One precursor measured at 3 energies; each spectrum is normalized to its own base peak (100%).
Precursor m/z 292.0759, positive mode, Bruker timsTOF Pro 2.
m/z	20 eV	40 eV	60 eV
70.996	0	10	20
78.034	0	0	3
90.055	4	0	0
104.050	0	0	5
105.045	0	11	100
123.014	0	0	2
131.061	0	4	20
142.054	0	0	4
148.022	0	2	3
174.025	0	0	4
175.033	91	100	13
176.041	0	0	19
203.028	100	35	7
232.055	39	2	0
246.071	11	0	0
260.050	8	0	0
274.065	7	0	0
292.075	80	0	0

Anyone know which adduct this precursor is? [M+H]+. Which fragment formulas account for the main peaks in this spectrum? 246.071 C12H12N3OS+, 232.055 C11H10N3OS+, 203.028 C10H7N2OS+, 176.041 C9H8N2S+, 175.033 C9H7N2S+. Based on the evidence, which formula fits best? C13H13N3O3S. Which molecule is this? methyl 2-{2-[2-(pyridin-3-yl)-1,3-thiazol-4-yl]acetamido}acetate. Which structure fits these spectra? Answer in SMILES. COC(=O)CNC(=O)Cc1csc(-c2cccnc2)n1.
